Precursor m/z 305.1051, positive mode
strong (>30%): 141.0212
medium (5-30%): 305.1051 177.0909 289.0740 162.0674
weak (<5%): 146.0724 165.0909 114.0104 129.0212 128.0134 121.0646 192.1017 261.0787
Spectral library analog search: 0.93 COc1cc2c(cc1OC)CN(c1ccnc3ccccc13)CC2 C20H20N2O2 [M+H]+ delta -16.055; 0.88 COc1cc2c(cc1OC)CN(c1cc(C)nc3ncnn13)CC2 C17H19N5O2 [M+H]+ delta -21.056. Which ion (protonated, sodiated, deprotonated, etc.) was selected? [M+H]+. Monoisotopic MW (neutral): 304.0979. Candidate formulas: C16H17ClN2O2 (-0.1 ppm), C9H17ClN8S (-2.4 ppm), C10H12N10S (+3.7 ppm), C10H17F4N2O2P (+4.8 ppm); 24 CHNOPSFCl formulas within 5 ppm. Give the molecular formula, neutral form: C16H17ClN2O2. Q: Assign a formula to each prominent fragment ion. 289.0740 C15H14ClN2O2+; 177.0909 C11H13O2+; 141.0212 C6H6ClN2+. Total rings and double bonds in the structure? 9. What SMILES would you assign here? COc1cc2c(cc1OC)CN(c1ccncc1Cl)CC2. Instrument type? Orbitrap ID-X. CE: NCE 45.
